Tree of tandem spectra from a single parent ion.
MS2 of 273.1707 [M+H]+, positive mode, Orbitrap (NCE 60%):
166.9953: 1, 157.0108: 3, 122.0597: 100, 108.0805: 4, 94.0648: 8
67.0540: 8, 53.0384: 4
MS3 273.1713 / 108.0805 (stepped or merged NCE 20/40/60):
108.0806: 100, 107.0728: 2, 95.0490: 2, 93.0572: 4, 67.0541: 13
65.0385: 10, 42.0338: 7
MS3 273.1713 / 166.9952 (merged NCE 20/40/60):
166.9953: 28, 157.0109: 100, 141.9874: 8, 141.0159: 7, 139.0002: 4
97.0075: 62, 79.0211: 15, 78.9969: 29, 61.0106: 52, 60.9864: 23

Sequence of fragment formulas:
C15H21N4O+, minus C8H11N3O gives C7H10N+
Proposed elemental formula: C15H20N4O. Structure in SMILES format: C1CN(C(=O)c2ccc(C)n2C)CCC1n1ccnc1.
